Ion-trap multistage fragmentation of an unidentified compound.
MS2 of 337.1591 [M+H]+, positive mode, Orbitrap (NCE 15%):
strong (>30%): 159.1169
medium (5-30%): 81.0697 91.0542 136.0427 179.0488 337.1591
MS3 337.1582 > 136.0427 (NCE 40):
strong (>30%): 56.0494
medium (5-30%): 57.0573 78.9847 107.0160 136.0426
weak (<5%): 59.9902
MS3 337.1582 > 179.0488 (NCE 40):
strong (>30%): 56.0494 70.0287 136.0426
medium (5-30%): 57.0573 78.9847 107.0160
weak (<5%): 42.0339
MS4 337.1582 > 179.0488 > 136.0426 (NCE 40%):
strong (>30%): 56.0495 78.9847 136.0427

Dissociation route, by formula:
C17H25N2O3S+ -(C13H15NO)-> C4H10NO2S+
C17H25N2O3S+ -(C12H14)-> C5H11N2O3S+ -(CHNO)-> C4H10NO2S+
Q: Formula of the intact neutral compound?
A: C17H24N2O3S
Q: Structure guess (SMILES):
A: O=C(NC(c1ccccc1)C1CCCC1)N1CCS(=O)(=O)CC1
